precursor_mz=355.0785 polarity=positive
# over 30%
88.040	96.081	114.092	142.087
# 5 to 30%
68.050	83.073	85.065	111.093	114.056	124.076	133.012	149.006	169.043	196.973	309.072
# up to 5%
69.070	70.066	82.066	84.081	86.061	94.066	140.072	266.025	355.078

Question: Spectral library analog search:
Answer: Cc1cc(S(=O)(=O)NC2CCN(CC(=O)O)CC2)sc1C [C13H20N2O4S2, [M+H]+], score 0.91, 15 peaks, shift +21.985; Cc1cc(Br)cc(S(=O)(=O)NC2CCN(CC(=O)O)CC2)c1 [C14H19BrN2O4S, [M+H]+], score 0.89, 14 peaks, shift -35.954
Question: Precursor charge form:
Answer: [M+H]+
Question: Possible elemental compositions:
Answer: C15H18N2O4S2 (+1.2 ppm), C10H11ClN10O3 (+2.3 ppm), C11H19Cl2F3N2O3 (-3.6 ppm), C17H19ClO4S (+5.6 ppm); 138 CHNOPSFCl formulas within 10 ppm
Question: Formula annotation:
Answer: C15H18N2O4S2
Question: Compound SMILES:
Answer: O=C(O)CN1CCC(NS(=O)(=O)c2csc3ccccc23)CC1
Question: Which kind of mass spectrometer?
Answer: Bruker timsTOF Pro 2
Question: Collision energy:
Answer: 40 eV
Question: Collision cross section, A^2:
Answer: 179.0
